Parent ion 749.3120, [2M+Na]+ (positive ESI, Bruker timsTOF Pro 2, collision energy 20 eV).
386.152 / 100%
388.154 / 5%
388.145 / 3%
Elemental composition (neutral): C18H25N3O3S. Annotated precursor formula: C36H50N6NaO6S2+.
